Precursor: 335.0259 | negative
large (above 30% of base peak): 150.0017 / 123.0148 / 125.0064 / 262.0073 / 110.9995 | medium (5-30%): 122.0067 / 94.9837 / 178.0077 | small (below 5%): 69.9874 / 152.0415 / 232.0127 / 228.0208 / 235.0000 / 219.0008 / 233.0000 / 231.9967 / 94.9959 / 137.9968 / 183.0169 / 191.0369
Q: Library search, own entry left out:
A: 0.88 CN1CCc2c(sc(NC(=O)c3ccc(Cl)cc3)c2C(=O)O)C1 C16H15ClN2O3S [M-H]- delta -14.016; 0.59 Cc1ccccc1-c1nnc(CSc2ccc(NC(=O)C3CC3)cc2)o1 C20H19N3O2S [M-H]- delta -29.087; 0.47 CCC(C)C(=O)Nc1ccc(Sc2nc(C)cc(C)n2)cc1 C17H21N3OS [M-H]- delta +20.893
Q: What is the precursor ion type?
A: [M-H]-
Q: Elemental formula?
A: C15H13ClN2O3S
Q: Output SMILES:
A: O=C(Nc1sc2c(c1C(=O)O)CCNC2)c1ccc(Cl)cc1
Q: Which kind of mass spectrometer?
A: Bruker timsTOF Pro 2
Q: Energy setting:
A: 60 eV
Q: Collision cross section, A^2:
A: 184.6
